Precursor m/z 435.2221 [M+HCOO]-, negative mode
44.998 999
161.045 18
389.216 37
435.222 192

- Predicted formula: C19H34O8
- Assign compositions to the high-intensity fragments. 389.216 C19H33O8-, 44.998 CHO2-
- From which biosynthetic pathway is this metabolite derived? Terpenoids; Apocarotenoids; Megastigmanes
- Propose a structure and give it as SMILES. CC(C=CC1(O)C(C)CC(O)CC1(C)C)OC1OC(CO)C(O)C(O)C1O
- Record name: (3S,5R,6S,7E,9x)-7-Megastigmene-3,6,9-triol 9-glucoside
- Reported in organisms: Sedum sarmentosum, Alangium premnifolium, Breynia vitis-idaea and others
- Instrument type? Orbitrap ID-X
- CE: merged NCE 15/20/60
